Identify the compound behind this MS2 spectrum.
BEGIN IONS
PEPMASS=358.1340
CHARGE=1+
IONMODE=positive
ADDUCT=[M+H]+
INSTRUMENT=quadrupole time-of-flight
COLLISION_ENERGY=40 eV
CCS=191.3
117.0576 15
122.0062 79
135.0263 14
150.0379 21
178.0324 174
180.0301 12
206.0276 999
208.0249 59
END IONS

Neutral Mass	357.1259
Precursor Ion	C17H20N5O2S+
Fragments	206.0276 C10H8NO2S+, 178.0324 C9H8NOS+, 122.0062 C6H4NS+
Formula	C17H19N5O2S
Rdbe	11
Groups	amide, lactam, thioether, benzene ring, pyrrolidine
Smiles	Cc1nc(C2CCN(C(=O)c3ccc4c(c3)NC(=O)C(C)S4)C2)n[nH]1
